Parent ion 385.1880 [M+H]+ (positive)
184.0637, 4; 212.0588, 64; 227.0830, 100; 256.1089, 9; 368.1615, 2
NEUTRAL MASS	384.1798
CANDIDATE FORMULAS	C11H26FN8O4P (+2.2 ppm), C20H24N4O4 (+2.5 ppm), C11H23F3N10S (+7.1 ppm); 82 CHNOPSFCl formulas within 10 ppm
FORMULA	C20H24N4O4
FRAGMENTS	256.1089 C14H14N3O2+; 227.0830 C13H11N2O2+; 212.0588 C12H8N2O2+
SMILES	COc1ccccc1Nc1ncccc1C(=O)NCC1(C(N)=O)CCOCC1
INSTRUMENT	Bruker timsTOF Pro 2
COLLISION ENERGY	40 eV
CCS	197.5
